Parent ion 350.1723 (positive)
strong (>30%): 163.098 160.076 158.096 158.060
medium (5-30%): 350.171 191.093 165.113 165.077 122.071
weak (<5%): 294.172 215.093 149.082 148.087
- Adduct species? [M+H]+
- Possible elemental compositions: C18H19N7O (-0.2 ppm), C8H25F2N9S2 (+2.2 ppm), C11H25F2N3O7 (-3.0 ppm), C17H23F4NO2 (-4.2 ppm); 24 CHNOPSFCl formulas within 5 ppm
- Give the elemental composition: C18H19N7O
- What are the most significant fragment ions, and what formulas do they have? 191.093 C9H11N4O+; 165.113 C8H13N4+; 165.077 C7H9N4O+; 163.098 C8H11N4+; 149.082 C7H9N4+; 122.071 C6H8N3+
- Compound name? 2-{4-[1-(4-methylphenyl)-1H-1,2,3-triazole-4-carbonyl]piperazin-1-yl}pyrimidine
- Connectivity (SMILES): Cc1ccc(-n2cc(C(=O)N3CCN(c4ncccn4)CC3)nn2)cc1
- Instrument: Orbitrap ID-X
- Collision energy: NCE 20%
